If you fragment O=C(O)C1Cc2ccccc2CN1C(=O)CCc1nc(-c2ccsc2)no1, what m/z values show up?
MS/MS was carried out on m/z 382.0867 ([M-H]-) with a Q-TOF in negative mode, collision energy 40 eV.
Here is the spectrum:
98.024  4.6 (C4H4NO2-); 103.055  2.1 (C8H7-); 105.070  6.2 (C8H9-); 107.991  2.6; 130.066  9.2 (C9H8N-); 132.082  4.2 (C9H10N-); 164.005  17.8 (C7H4N2OS-); 174.093  5.9 (C11H12NO-); 176.072  100.0 (C10H10NO2-); 177.013  2.8 (C8H5N2OS-); 187.088  2.2
CCS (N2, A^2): 208.7
